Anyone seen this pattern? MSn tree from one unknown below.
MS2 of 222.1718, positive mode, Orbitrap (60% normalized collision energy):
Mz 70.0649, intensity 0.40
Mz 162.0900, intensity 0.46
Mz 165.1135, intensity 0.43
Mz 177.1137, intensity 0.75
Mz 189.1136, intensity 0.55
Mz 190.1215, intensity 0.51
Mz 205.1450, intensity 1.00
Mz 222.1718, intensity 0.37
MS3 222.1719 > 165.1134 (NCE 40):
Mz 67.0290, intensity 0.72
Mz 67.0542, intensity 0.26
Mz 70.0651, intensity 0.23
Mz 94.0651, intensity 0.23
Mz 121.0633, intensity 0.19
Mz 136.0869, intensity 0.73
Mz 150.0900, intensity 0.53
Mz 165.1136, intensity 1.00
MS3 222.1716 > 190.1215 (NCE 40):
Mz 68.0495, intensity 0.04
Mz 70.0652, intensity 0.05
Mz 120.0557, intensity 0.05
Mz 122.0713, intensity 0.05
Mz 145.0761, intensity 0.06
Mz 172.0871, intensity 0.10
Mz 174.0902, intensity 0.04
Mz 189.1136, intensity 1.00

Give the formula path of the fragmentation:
C11H20N5+ -(C3H7N)-> C8H13N4+
C11H20N5+ -(CH6N)-> C10H14N4+
Q: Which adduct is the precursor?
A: [M+H]+
Q: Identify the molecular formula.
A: C11H19N5
Q: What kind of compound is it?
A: Amines
Q: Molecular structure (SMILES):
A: CC(C)c1cc(N2CCC(N)C2)nc(N)n1
